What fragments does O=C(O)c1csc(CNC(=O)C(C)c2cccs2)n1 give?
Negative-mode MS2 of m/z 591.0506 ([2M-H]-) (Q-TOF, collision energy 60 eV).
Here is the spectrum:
113.0171 | 1.00 <C4H5N2S->
136.0218 | 0.02 <C7H6NS->
210.0057 | 0.08
217.0442 | 0.03
251.0329 | 0.08 <C11H11N2OS2->
